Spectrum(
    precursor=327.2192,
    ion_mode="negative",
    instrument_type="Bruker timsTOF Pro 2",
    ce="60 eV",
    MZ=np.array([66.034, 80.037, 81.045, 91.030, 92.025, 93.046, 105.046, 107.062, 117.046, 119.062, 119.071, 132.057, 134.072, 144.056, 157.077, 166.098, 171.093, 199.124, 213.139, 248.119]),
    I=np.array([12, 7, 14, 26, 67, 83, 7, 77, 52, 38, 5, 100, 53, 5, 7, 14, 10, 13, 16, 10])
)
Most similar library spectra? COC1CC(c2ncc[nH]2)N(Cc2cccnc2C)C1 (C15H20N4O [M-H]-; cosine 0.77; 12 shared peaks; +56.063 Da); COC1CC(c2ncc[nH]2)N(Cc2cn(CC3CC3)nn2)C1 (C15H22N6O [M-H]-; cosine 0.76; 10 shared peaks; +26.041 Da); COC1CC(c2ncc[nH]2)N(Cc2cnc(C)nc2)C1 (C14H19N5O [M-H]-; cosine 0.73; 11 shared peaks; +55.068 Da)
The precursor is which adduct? [M-H]-
Molecular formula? C19H28N4O
Annotated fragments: 134.072 C7H8N3-, 132.057 C7H6N3-, 119.062 C7H7N2-, 117.046 C7H5N2-, 107.062 C6H7N2-, 93.046 C5H5N2-, 92.025 C4H2N3-, 91.030 C5H3N2-
Proposed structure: CCc1nc(C(C)C)ccc1CN1CC(OC)CC1c1ncc[nH]1
